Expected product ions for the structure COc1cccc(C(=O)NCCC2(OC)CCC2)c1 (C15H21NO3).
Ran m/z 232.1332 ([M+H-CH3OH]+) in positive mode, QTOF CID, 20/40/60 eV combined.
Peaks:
strong (>30%): 135.045 [C8H7O2+]
medium (5-30%): 77.039 [C6H5+] 79.055 [C6H7+] 92.026 [C6H4O+] 107.050 [C7H7O+] 109.066 [C7H9O+] 152.072 [C8H10NO2+] 232.134 [C14H18NO2+]
Collision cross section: 164.0
